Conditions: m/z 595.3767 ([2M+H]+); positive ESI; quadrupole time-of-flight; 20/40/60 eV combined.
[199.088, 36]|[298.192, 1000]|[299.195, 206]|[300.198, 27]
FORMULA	C18H23N3O
GROUPS	amide, benzene ring, pyrazole
SMILES	Cc1cc(C)n(-c2ccc(C(=O)N3CCCCCC3)cc2)n1
